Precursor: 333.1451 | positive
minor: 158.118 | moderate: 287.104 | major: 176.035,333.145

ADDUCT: [M+H]+
NEUTRAL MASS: 332.1372
FORMULA: C17H20N2O5
FRAGMENTS: 287.104 C15H15N2O4+, 176.035 C9H6NO3+, 158.118 C8H16NO2+
NAME: ethyl 1-(3-oxo-3,4-dihydro-2H-1,4-benzoxazine-7-carbonyl)piperidine-3-carboxylate
SMILES: CCOC(=O)C1CCCN(C(=O)c2ccc3c(c2)OCC(=O)N3)C1
INSTRUMENT: Bruker timsTOF Pro 2
COLLISION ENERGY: 20 eV
CCS: 179.4
